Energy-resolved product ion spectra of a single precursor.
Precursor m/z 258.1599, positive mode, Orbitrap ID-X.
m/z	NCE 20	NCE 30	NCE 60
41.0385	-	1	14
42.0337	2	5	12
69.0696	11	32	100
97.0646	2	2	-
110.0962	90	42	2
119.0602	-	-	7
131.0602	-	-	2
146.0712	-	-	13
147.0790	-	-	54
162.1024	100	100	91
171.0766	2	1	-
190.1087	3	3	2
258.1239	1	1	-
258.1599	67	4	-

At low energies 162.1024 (C9H12N3+) dominates the spectrum; 69.0696 (C5H9+) does so at high energies.
Q: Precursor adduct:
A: [M+H]+
Q: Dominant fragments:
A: 162.1024 C9H12N3+; 147.0790 C8H9N3+; 146.0712 C8H8N3+; 110.0962 C7H12N+; 69.0696 C5H9+; 42.0337 C2H4N+; 41.0385 C3H5+
Q: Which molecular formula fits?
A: C15H19N3O
Q: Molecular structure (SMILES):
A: CN(C(=O)C1CCCC1)c1nc2ccccc2n1C
